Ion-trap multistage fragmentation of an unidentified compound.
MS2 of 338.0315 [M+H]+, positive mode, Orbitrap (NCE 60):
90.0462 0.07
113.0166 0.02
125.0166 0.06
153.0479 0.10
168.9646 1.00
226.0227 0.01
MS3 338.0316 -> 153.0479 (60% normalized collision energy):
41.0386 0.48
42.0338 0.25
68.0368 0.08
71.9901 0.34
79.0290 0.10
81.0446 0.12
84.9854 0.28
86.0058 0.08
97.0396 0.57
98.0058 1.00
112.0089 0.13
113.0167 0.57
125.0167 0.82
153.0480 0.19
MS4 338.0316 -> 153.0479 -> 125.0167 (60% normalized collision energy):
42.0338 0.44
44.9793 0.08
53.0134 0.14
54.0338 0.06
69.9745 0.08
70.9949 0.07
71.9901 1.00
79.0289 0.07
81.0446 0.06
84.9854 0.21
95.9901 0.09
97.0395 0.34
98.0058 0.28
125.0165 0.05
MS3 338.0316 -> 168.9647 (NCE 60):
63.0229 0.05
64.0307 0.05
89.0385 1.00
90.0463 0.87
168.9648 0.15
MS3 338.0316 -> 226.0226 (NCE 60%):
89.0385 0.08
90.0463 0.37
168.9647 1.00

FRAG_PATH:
C14H17BrN3S+ -(C7H8BrN)-> C7H9N2S+ -(C2H4)-> C5H5N2S+
C14H17BrN3S+ -(C7H11N3S)-> C7H6Br+
C14H17BrN3S+ -(C4H4N2S)-> C10H13BrN+
{"formula": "C14H16BrN3S", "smiles": "Brc1ccc(CNCCCSc2ncccn2)cc1"}
